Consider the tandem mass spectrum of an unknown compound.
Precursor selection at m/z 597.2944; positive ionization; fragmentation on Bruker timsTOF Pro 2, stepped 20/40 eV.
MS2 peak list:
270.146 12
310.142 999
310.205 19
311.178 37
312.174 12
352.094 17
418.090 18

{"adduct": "[2M+Na]+", "precursor_ion": "C34H42N2NaO6+", "fragments": "310.142 C17H21NNaO3+", "formula": "C17H21NO3", "rdbe": "8", "groups": "carboxylic acid; amide; benzene ring", "smiles": "O=C(O)c1cccc2c1CCCN2C(=O)CC1CCCC1"}
